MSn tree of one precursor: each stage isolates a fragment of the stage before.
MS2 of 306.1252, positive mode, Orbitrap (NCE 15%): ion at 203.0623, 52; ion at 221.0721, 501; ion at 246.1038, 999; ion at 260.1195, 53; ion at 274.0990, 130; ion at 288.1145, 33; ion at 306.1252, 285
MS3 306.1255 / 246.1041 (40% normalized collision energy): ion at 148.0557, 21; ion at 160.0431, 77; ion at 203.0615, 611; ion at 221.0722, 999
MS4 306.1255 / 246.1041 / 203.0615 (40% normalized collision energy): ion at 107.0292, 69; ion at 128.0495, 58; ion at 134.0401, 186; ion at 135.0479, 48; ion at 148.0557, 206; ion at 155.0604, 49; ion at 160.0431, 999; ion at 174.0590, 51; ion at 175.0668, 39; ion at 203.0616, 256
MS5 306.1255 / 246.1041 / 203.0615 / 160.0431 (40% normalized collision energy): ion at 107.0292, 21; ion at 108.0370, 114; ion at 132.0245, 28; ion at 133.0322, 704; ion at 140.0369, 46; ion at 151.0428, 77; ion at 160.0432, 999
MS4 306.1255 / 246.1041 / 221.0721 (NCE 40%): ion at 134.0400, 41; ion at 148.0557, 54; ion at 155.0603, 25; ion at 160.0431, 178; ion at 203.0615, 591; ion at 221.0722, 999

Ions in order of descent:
C15H17FN3O3+, minus C2H4O2 gives C13H13FN3O+, minus C2H5N gives C11H8FN2O+, minus C2H3O gives C9H5FN2+
Q: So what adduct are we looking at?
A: [M+H]+
Q: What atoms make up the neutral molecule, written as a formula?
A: C15H16FN3O3
Q: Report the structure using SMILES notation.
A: COC(=O)C(C)NC(=O)c1cc(C)n(-c2cccc(F)c2)n1
Q: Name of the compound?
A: methyl (2S)-2-{[1-(3-fluorophenyl)-5-methyl-1H-pyrazol-3-yl]formamido}propanoate
